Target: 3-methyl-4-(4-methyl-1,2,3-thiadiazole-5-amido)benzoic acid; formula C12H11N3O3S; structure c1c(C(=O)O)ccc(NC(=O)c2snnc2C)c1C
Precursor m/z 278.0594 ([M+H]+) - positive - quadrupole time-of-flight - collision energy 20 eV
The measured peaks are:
[278.060, 100]
[101.017, 72]
[144.081, 36]
[173.084, 35]
[178.050, 25]
[188.053, 10]
[125.043, 8]
[206.063, 7]
Collision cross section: 162.9
